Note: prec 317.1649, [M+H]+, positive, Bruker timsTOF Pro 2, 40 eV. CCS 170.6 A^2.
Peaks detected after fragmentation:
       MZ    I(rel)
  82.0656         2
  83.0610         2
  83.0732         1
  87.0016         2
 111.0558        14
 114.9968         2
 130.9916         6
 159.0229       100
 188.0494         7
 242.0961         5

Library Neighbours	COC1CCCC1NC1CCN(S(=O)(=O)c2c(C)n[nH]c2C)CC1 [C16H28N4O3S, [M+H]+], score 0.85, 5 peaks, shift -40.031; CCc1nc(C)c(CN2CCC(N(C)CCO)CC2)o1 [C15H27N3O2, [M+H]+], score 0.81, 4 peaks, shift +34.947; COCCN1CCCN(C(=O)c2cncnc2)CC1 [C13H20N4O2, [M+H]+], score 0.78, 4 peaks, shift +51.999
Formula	C13H24N4O3S
Precursor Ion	C13H25N4O3S+
Fragments	242.0961 C10H16N3O2S+; 188.0494 C6H10N3O2S+; 130.9916 C3H3N2O2S+
Rdbe	4
Groups	primary amine, sulfonamide, piperidine, pyrazole
Name	3-({1-[(1-ethyl-1H-pyrazol-5-yl)sulfonyl]piperidin-4-yl}oxy)propan-1-amine
Smiles	CCn1nccc1S(=O)(=O)N1CCC(OCCCN)CC1
